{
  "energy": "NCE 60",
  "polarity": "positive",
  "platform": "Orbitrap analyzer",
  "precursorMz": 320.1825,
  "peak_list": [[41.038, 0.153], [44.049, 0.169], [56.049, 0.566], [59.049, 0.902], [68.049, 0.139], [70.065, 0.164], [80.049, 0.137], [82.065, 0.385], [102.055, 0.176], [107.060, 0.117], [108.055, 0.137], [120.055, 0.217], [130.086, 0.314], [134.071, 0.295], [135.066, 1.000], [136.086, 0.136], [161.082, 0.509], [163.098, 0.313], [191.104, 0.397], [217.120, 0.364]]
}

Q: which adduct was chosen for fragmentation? [M+H]+. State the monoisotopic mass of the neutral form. 319.1757. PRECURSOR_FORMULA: C14H22N7O2+. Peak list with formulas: 191.104 C8H11N6+; 59.049 C3H7O+; 56.049 C3H6N+. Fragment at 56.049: C3H6N+. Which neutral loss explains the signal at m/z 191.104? C6H11NO2. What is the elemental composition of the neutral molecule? C14H21N7O2. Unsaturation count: 8. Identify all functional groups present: amide, piperazine, pyrimidine. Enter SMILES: C(OCC)C(=O)N1CCN(c2ncnc3c2nnn3CC)CC1.
